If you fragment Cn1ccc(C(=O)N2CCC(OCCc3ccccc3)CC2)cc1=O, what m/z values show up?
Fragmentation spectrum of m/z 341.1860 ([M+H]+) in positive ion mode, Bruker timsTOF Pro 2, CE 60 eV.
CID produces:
dominant (>30%): [80.0498, 108.0448, 109.0525, 110.0603, 136.0397]
intermediate (5-30%): [67.0180, 77.0389, 78.0340, 79.0545, 82.0659, 94.0654, 103.0544, 105.0705, 138.0544, 165.0668]
Collision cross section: 176.6
